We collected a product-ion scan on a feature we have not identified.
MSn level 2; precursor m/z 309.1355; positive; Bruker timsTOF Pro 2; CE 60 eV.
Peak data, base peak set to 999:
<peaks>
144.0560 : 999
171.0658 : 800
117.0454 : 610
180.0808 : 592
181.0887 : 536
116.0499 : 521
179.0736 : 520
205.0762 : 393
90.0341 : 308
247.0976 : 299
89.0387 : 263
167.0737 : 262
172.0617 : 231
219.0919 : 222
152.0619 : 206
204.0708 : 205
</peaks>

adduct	[M+H]+
neutral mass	308.1273
precursor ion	C17H17N4O2+
fragments	181.0887 C13H11N+; 180.0808 C13H10N+; 171.0658 C9H7N4+; 144.0560 C8H6N3+; 116.0499 C8H6N+
formula	C17H16N4O2
rdbe	12
groups	amide; methoxy; benzene ring
smiles	COC(C(=O)Nc1cccc(-c2nnc[nH]2)c1)c1ccccc1
